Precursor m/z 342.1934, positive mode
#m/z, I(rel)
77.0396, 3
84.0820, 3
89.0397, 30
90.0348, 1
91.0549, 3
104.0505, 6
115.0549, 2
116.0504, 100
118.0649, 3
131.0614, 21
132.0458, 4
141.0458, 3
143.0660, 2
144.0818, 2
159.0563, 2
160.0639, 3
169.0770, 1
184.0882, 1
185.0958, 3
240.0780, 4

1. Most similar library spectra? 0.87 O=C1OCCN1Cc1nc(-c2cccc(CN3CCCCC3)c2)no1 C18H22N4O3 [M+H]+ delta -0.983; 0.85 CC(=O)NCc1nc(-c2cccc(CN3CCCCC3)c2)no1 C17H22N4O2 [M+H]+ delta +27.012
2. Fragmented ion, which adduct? [M+H]+
3. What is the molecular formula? C18H23N5O2
4. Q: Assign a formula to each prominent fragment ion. 240.0780 C13H10N3O2+; 131.0614 C8H7N2+; 118.0649 C8H8N+; 116.0504 C8H6N+; 104.0505 C7H6N+; 91.0549 C7H7+; 89.0397 C7H5+; 84.0820 C5H10N+
5. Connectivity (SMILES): c1(CN2CCCCC2)cccc(-c2noc(C3(NC(N)=O)CC3)n2)c1
6. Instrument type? Bruker timsTOF Pro 2
7. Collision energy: 60 eV
8. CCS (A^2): 186.8
